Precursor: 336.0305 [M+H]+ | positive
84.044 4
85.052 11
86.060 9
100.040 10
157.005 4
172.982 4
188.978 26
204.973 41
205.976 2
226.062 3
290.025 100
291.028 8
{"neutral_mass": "335.0230", "candidate_formulas": "C12H14ClNO6S (+0.6 ppm), C10H10F5NO4S (-5.5 ppm), C9H8F6N3O2P (-7.8 ppm), C17H7FN3O2P (-8.3 ppm), C11H6F5N5S (-9.5 ppm); 102 CHNOPSFCl formulas within 10 ppm", "formula": "C12H14ClNO6S", "precursor_ion": "C12H15ClNO6S+", "fragments": "290.025 C11H13ClNO4S+; 204.973 C7H6ClO3S+; 188.978 C7H6ClO2S+; 100.040 C4H6NO2+; 85.052 C4H7NO+", "smiles": "COc1cc(Cl)ccc1S(=O)(=O)N1CCOCC1C(=O)O", "name": "4-(4-chloro-2-methoxybenzenesulfonyl)morpholine-3-carboxylic acid", "instrument": "Bruker timsTOF Pro 2", "collision_energy": "20 eV", "ccs": "164.6"}
